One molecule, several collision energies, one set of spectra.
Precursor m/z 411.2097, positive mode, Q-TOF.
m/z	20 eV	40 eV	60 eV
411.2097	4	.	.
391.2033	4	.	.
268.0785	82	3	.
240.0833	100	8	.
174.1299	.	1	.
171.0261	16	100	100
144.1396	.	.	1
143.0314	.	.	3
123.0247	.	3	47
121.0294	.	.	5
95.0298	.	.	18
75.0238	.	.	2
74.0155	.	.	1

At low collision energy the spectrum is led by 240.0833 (C12H12F2NO2+); at high energy, 171.0261 (C8H5F2O2+) takes over.
{"adduct": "[M+H]+", "fragments": "268.0785 C13H12F2NO3+, 240.0833 C12H12F2NO2+, 171.0261 C8H5F2O2+", "formula": "C21H28F2N2O4", "smiles": "O=C(C1CCCN1C(=O)c1ccccc1OC(F)F)N1CCC(CCCO)CC1", "name": "3-(1-{1-[2-(difluoromethoxy)benzoyl]pyrrolidine-2-carbonyl}piperidin-4-yl)propan-1-ol"}
